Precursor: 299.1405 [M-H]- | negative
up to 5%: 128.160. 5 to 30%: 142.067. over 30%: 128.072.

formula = C17H20N2O3
fragments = 142.067 C10H8N-, 128.072 C6H10NO2-
smiles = O=C(O)C1CCCCN1C(=O)CCc1ccc2[nH]ccc2c1
instrument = Bruker timsTOF Pro 2
collision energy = 60 eV
ccs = 178.2
